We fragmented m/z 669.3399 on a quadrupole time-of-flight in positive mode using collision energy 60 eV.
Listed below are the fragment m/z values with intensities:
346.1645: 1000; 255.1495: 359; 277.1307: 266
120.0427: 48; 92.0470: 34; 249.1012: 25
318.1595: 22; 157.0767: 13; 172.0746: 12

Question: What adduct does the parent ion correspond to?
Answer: [2M+Na]+
Question: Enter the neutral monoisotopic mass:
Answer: 323.1746
Question: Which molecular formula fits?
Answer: C18H21N5O
Question: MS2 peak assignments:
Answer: 346.1645 C18H21N5NaO+; 277.1307 C16H18N2NaO+; 255.1495 C16H19N2O+; 120.0427 C5H7NNaO+; 92.0470 C4H7NNa+
Question: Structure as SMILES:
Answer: CCn1cc(C(=O)N2CCCC2Cn2ccnn2)c2ccccc21
